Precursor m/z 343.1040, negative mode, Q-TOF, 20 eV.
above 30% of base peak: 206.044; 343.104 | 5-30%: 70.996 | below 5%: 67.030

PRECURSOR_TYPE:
[M-H]-
Formula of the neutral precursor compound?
C17H17FN4OS
Assign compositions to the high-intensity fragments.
206.044 C11H9FNS-
Which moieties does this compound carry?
amide, benzene ring, imidazole, thiazole, aryl fluoride
Identify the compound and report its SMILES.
c1(F)ccc(Cc2nc(C)c(C(=O)NCCn3ccnc3)s2)cc1
